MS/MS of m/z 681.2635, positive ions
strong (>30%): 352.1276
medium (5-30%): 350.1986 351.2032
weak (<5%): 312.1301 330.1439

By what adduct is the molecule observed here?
[2M+Na]+
Top-ranked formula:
C17H19N3O4
Exercise: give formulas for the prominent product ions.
352.1276 C17H19N3NaO4+
MS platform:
Bruker timsTOF Pro 2
Collision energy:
stepped 20/40/60 eV
CCS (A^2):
282.6
